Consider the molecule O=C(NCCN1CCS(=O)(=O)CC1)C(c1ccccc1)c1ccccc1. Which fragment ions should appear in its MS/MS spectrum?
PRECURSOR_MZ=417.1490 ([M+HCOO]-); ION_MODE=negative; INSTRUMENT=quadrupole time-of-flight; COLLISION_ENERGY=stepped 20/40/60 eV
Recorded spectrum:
>30% at m/z 167.087.
5-30% at m/z 165.071, 371.145.
Ion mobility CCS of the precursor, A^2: 196.9
